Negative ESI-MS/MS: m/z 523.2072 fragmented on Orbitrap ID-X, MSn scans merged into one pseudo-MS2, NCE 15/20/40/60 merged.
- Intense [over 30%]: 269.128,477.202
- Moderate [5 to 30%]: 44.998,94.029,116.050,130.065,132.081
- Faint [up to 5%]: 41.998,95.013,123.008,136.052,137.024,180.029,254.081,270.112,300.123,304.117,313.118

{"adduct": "[M+HCOO]-", "formula": "C27H30N2O6", "fragments": "477.202 C27H29N2O6-; 269.128 C16H17N2O2-; 132.081 C9H10N-; 130.065 C9H8N-; 116.050 C8H6N-", "neutral_losses": "CH2O2 (formic acid from the adduct) to 477.202", "groups": "amide, methoxy, aniline nitrogen, benzene ring", "smiles": "COc1ccc(CCNC(=O)COc2coc(CN3c4ccccc4CC3C)cc2=O)cc1OC"}
